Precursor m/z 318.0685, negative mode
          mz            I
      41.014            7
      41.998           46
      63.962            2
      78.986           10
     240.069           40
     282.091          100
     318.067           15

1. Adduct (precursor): [M+Cl]-
2. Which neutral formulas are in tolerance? C12H17N3O3S (+0.1 ppm), C10H11F2N7O (-0.8 ppm), C10H19F2N3S2 (+0.9 ppm), C13H10FN7 (+3.3 ppm); 14 CHNOPSFCl formulas within 5 ppm
3. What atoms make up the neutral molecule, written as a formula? C12H17N3O3S
4. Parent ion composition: C12H17ClN3O3S-
5. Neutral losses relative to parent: ClH (hydrogen chloride) to 282.091
6. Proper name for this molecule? N-carbamimidoyl-3-methylsulfonyl-4-propan-2-ylbenzamide
7. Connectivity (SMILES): c1(C(C)C)ccc(C(=O)N=C(N)N)cc1S(C)(=O)=O
8. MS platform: Orbitrap ID-X, MSn scans merged into one pseudo-MS2
9. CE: stepped or merged NCE 15/20/40/60
